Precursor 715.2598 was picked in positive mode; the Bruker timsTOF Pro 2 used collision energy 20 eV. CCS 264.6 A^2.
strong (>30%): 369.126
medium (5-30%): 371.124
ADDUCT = [2M+Na]+
FORMULA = C18H22N2O3S
